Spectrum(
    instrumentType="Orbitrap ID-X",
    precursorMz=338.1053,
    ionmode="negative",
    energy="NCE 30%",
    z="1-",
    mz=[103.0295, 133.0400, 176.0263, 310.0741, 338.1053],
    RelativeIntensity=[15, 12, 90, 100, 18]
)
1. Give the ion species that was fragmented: [M-H]-
2. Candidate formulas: C13H19F2NO7 (-1.1 ppm), C12H14F5N5O (+2.1 ppm), C14H20F3NO3S (+2.9 ppm), C19H18ClN3O (-3.7 ppm); 33 CHNOPSFCl formulas within 5 ppm
3. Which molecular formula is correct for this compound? C19H18ClN3O
4. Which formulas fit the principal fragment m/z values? 310.0741 C17H13ClN3O-; 133.0400 C7H5N2O-
5. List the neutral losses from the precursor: C2H4 (ethylene) to 310.0741
6. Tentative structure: CCn1cc(-c2ccc(Cl)cc2)cc1C(=O)NCc1cccnc1
7. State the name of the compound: 4-(4-CHLOROPHENYL)-1-ETHYL-N-[(PYRIDIN-3-YL)METHYL]-1H-PYRROLE-2-CARBOXAMIDE
